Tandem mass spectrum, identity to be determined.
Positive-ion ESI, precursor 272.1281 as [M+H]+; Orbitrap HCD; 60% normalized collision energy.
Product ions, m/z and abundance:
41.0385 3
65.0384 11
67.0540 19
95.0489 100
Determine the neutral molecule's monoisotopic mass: 271.1208. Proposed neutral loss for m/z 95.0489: C10H11NO2. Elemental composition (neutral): C16H17NO3. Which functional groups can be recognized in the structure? carboxylic acid; tertiary amine; benzene ring; furan. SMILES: C1Cc2c(cccc2C(=O)O)CN1Cc1occc1C.
